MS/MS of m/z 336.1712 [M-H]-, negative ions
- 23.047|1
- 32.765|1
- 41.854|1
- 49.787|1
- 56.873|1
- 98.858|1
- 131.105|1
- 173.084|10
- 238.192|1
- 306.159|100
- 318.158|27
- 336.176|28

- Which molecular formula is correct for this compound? C20H23N3O2
- What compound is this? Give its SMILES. CC(C)(C)c1ccc2[nH]c(C(=O)NC(CO)c3cccnc3)cc2c1
- Which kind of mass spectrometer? Bruker timsTOF Pro 2
- Energy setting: 20 eV
- Collision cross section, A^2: 202.4
